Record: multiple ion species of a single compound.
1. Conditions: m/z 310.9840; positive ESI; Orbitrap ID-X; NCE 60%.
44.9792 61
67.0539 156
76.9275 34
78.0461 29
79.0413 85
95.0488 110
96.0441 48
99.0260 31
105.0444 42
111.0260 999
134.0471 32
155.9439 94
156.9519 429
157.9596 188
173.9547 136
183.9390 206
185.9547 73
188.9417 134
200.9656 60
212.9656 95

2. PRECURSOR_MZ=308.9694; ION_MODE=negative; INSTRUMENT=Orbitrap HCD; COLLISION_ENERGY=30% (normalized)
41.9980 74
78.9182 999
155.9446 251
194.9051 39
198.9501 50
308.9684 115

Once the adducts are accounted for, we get 309.9767 from 310.9840 as [M+H]+, 309.9767 from 308.9694 as [M-H]-.
Q: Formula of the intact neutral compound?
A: C12H11BrN2OS
Q: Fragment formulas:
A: from the [M-H]- precursor, 198.9501 C6H4BrN2O-, 155.9446 C5H3BrN-, 78.9182 Br-, 41.9980 CNO-
Q: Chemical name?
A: 5-bromo-N-[2-(2-thienyl)ethyl]nicotinamide
Q: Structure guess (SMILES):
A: O=C(NCCc1cccs1)c1cncc(Br)c1
